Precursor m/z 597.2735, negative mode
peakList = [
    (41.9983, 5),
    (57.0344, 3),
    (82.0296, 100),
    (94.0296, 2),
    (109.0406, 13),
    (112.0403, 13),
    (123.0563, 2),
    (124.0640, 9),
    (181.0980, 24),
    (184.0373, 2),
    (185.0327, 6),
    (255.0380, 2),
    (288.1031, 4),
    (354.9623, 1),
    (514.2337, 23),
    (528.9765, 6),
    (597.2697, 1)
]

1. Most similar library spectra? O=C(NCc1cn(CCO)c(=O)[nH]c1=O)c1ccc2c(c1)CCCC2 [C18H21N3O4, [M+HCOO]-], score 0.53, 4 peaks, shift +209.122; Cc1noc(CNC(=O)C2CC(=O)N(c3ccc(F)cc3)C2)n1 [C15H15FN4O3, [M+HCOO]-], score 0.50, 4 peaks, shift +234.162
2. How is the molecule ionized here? [M-H]-
3. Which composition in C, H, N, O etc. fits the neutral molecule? C31H39FN4O7
4. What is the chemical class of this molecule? Organic acids and derivatives > Carboxylic acids and derivatives > Carboxylic acid derivatives
5. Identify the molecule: Rupintrivir
6. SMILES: CCOC(=O)C=CC(CC1CCNC1=O)NC(=O)C(CC(=O)C(NC(=O)c1cc(C)on1)C(C)C)Cc1ccc(F)cc1
7. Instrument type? Orbitrap ID-X, MSn scans merged into one pseudo-MS2
8. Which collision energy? NCE 15/20/40/60 merged
